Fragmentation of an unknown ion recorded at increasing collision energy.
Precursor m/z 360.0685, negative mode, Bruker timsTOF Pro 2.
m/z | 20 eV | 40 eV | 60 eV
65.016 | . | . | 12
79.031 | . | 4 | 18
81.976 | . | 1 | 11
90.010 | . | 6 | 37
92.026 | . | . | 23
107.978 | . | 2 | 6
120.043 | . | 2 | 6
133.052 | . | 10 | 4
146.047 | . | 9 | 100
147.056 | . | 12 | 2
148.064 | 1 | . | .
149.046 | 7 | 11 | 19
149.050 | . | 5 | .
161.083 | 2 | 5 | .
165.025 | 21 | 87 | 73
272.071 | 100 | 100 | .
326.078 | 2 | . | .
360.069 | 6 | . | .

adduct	[M-H]-
fragments	165.025 C6H5N4S-, 133.052 C6H5N4-, 81.976 C3NS-
formula	C16H16ClN5OS
smiles	C(NC(=O)C(C)Sc1ncnc2c1cnn2C)c1ccc(Cl)cc1
